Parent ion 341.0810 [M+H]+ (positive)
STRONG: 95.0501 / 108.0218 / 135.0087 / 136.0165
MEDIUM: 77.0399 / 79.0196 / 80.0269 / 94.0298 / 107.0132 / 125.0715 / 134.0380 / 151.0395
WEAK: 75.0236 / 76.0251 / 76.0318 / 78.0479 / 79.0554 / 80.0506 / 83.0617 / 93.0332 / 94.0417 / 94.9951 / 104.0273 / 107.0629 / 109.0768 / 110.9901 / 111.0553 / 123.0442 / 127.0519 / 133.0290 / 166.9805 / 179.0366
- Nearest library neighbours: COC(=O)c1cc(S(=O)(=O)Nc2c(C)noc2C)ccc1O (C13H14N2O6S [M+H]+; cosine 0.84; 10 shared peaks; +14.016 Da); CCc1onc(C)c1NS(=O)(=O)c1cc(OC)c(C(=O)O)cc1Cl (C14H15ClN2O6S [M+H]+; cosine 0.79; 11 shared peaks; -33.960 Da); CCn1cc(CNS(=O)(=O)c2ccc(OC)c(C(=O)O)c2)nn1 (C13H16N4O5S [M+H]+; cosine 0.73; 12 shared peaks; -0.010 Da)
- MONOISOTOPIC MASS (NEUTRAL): 340.0729
- Candidate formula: C14H16N2O6S
- Precursor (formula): C14H17N2O6S+
- Main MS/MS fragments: 135.0087 C7H3O3+, 125.0715 C6H9N2O+, 108.0218 C6H4O2+, 95.0501 C6H7O+, 80.0269 C5H4O+
- Functional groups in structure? carboxylic acid; methoxy; sulfonamide; benzene ring
- SMILES: CCc1noc(C)c1NS(=O)(=O)c1ccc(OC)c(C(=O)O)c1
- Which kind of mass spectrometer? Bruker timsTOF Pro 2
- CE: 60 eV
- Collision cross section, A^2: 173.4
